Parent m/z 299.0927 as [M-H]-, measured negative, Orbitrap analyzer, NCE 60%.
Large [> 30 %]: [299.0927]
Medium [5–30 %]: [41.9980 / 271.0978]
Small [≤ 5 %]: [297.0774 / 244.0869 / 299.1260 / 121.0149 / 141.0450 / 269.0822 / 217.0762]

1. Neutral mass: 300.1011
2. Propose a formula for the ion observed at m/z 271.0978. C17H11N4-
3. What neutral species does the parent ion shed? CO (carbon monoxide) to 271.0978
4. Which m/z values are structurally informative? 41.9980 = cyanate
5. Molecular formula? C18H12N4O
6. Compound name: 6,7-diphenylpteridin-4-ol
7. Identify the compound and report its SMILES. c1ccc(-c2nc3c(=O)ncnc-3[nH]c2-c2ccccc2)cc1
